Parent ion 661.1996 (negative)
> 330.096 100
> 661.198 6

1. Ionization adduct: [2M-H]-
2. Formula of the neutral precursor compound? C15H16F3NO4
3. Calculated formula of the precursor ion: C30H31F6N2O8-
4. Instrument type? Bruker timsTOF Pro 2
5. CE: 20 eV
6. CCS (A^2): 239.0
